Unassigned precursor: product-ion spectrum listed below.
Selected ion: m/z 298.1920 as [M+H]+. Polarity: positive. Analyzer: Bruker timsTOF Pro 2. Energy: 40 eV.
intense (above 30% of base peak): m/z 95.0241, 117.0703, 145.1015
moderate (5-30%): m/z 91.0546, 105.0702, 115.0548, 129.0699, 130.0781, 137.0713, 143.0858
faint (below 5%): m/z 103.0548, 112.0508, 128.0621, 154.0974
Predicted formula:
C18H23N3O
Structure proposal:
CC(C)n1cc(C(=O)NCC2CCCc3ccccc32)cn1
